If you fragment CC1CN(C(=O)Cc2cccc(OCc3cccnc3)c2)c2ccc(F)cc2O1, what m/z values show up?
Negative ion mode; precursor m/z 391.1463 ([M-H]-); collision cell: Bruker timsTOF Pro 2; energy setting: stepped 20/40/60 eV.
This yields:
strong (>30%): 224.072 [C14H10NO2-] 132.022 [C8H4O2-]
medium (5-30%): 166.067 [C9H9FNO-] 125.028 [C6H4FNO-] 104.027 [C7H4O-] 391.146 [C23H20FN2O3-]
weak (<5%): 196.077 [C10H11FNO2-]
